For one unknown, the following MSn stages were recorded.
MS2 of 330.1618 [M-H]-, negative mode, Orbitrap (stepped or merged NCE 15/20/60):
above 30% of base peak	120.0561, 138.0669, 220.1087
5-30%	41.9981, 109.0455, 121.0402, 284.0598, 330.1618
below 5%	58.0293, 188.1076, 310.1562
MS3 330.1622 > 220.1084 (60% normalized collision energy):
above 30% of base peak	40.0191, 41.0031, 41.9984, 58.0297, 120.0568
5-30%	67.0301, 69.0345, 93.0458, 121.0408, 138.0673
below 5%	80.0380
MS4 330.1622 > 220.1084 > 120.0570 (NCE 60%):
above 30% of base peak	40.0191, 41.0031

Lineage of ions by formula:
C18H21FN3O2- -(C7H7F)-> C11H14N3O2- -(C5H8O2)-> C6H6N3-
{"formula": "C18H22FN3O2", "smiles": "O=C(CCc1cnc[nH]1)N1CCC(O)(Cc2ccccc2F)CC1", "name": "1-{4-[(2-fluorophenyl)methyl]-4-hydroxypiperidin-1-yl}-3-(1H-imidazol-4-yl)propan-1-one"}
